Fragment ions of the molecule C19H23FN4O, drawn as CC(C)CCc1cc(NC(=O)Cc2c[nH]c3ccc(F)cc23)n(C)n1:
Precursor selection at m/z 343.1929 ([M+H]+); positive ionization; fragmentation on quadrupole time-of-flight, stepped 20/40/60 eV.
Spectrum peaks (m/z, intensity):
Ion m/z: 98.072, 111.080, 124.051, 136.051, 137.059, 148.056, 168.150, 194.130, 343.194
Abund: 6, 2, 11, 3, 3, 19, 24, 91, 100
assignment: C4H8N3+, -, C5H6N3O+, C6H6N3O+, C6H7N3O+, C9H7FN+, C9H18N3+, C10H16N3O+, C19H24FN4O+
CCS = 188.0
